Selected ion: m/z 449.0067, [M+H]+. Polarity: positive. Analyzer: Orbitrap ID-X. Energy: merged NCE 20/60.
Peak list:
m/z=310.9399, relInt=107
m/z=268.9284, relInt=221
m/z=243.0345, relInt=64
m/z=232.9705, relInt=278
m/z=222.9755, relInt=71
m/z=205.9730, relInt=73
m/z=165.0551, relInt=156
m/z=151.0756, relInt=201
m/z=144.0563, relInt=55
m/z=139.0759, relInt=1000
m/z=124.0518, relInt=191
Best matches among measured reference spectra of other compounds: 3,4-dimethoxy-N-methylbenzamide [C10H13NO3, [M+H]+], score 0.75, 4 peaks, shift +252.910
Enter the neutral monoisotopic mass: 447.9980
Give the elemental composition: C20H17BrO5S
SMILES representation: COc1ccc(C(=O)CS(=O)(=O)c2ccc(Br)c3ccccc23)cc1OC
